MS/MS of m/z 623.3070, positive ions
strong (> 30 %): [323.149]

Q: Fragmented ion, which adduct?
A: [2M+Na]+
Q: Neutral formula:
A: C16H20N4O2
Q: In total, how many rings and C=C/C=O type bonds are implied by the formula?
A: 9
Q: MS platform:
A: Bruker timsTOF Pro 2
Q: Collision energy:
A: 20 eV
Q: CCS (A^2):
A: 260.2
